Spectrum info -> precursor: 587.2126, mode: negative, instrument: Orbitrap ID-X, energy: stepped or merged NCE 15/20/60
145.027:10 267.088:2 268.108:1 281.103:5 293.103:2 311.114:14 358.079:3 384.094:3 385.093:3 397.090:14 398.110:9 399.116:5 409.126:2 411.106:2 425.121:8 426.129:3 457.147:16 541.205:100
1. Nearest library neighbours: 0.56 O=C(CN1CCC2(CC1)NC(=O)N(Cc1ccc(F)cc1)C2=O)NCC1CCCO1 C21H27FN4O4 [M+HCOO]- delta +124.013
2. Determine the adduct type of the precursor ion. [M+HCOO]-
3. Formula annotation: C28H29F3N4O4
4. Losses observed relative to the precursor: CH2O2 (formic acid from the adduct) to 541.205
5. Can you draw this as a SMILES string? Cc1ncc(NC(=O)c2cccc(C(F)(F)F)c2)cc1-c1cnc(OC2CCOCC2)c(N2CCOCC2)c1
